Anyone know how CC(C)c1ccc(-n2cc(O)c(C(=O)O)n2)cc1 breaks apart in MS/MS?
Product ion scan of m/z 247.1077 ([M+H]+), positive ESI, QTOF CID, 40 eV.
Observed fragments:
5–30 %: 79.055
> 30 %: 91.055, 104.062, 119.087, 131.073, 132.044, 146.097, 229.098
CCS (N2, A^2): 159.2
